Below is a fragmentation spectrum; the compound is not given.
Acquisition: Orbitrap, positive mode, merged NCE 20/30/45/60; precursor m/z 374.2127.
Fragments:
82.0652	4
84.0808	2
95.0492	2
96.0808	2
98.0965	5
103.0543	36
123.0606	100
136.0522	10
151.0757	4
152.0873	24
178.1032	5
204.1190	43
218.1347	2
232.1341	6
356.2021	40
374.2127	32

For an [M+H]+ ion, the uncharged species has mass 374.2127 - 1.0073 = 373.2054 Da.
formula_candidates=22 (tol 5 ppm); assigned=C22H28FNO3; error=+0.3 ppm; rdbe=9
Formulas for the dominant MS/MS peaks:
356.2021 C22H27FNO2+, loss of water (H2O)
204.1190 C13H15FN+, loss of C9H14O3
178.1032 C11H13FN+, loss of C11H16O3
152.0873 C9H11FN+, loss of C13H18O3
151.0757 C9H11O2+, loss of C13H18FNO
136.0522 C8H8O2+, loss of C14H21FNO
123.0606 C8H8F+, loss of C14H21NO3
103.0543 C8H7+, loss of C14H22FNO3
98.0965 C6H12N+, loss of C16H17FO3
Structural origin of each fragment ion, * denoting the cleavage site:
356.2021 *C(c1cccc(OC)c1OC)C1CCN(CCc2ccc(F)cc2)CC1
204.1190 *C1CCN(CCc2ccc(F)cc2)CC1
151.0757 *C(*)c1cccc(OC)c1OC
136.0522 *c1cccc(OC)c1OC
Annotated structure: Volinanserin (C22H28FNO3), COc1cccc(C(O)C2CCN(CCc3ccc(F)cc3)CC2)c1OC
